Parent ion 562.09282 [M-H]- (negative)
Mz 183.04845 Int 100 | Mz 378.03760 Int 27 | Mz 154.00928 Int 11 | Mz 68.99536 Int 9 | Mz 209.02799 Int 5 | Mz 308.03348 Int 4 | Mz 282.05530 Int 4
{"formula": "C25H20F7NO4S", "class": "Benzene and substituted derivatives / Biphenyls and derivatives", "smiles": "CCS(=O)(=O)c1ccc(CC(=O)Nc2ccc(-c3ccc(C(O)(C(F)(F)F)C(F)(F)F)cc3F)cc2)cc1", "instrument": "Orbitrap ID-X", "collision_energy": "30% (normalized)"}
